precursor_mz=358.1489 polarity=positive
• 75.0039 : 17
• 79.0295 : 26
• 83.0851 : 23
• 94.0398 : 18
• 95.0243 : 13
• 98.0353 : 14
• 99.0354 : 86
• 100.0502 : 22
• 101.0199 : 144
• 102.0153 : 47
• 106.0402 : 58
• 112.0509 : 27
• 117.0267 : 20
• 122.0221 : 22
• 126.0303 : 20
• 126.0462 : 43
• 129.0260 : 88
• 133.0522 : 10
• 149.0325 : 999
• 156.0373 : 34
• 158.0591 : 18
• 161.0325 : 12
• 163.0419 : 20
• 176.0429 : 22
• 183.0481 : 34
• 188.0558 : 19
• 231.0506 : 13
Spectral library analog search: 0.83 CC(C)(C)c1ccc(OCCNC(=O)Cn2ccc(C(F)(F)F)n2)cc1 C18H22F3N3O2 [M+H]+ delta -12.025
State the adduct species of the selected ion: [M+H]+
Theoretical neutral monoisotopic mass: 357.1413
Candidate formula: C15H18F3N5O2
Which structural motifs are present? amide, pyrazole, trifluoromethyl
Resolved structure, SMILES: O=C(Cc1noc(Cn2ccc(C(F)(F)F)n2)n1)NC1CCCCC1
MS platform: Bruker timsTOF Pro 2
Energy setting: 60 eV
CCS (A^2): 182.5
